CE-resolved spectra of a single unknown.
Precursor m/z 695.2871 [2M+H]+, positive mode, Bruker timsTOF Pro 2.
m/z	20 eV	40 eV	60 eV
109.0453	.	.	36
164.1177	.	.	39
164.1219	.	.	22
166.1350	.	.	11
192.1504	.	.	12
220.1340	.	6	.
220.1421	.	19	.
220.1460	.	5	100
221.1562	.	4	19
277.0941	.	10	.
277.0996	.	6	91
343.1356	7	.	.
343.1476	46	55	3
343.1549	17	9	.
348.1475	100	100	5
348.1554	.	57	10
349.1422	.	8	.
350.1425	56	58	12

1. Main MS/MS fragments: 348.1475 C18H23ClN3O2+, 192.1504 C11H18N3+, 166.1350 C9H16N3+
2. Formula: C18H22ClN3O2
3. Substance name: 2-(2-chlorophenoxy)-1-[3-(5-methyl-1H-pyrazol-3-yl)piperidin-1-yl]propan-1-one
4. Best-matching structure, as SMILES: Cc1cc(C2CCCN(C(=O)C(C)Oc3ccccc3Cl)C2)n[nH]1
